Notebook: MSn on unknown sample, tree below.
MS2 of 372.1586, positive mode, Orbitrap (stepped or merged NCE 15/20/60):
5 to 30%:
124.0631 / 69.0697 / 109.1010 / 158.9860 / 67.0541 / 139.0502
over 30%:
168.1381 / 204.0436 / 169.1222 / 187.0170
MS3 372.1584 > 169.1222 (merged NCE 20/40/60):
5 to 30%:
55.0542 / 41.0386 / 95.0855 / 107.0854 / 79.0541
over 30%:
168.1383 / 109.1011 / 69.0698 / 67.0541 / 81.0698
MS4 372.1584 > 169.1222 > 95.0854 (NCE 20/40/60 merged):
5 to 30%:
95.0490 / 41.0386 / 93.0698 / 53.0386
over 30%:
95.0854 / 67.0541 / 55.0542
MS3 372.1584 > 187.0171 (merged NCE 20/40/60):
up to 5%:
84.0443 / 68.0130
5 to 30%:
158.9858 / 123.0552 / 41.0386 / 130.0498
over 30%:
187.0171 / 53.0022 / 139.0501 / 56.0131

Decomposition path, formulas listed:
C16H26N3O5S+ -(C6H9N3O3S)-> C10H17O2+ -(C3H6O2)-> C7H11+
C16H26N3O5S+ -(C10H19NO2)-> C6H7N2O3S+
adduct	[M+H]+
formula	C16H25N3O5S
smiles	CC(C)C1CC(CC(=O)NS(=O)(=O)c2cnn3c2OCCC3)CCO1
